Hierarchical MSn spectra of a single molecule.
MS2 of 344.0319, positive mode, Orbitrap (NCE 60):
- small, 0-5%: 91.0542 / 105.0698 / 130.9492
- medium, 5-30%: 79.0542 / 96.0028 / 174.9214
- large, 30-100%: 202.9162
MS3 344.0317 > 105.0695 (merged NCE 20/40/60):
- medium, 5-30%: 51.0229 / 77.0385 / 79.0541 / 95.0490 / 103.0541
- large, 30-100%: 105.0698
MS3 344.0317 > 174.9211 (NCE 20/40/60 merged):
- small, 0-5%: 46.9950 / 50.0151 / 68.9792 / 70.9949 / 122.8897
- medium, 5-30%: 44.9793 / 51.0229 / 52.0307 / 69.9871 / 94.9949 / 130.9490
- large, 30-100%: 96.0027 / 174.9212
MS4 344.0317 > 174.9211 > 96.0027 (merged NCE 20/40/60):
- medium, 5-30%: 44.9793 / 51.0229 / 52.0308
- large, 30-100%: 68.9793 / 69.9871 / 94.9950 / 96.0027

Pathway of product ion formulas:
C14H19BrNO2S+ -(C6H10BrNO2S)-> C8H9+
C14H19BrNO2S+ -(C9H15NO2)-> C5H4BrS+ -(Br)-> C5H4S+
ADDUCT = [M+H]+
FORMULA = C14H18BrNO2S
SMILES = Cc1cc(C(=O)N2CCC3(CO)CCCC23)c(Br)s1
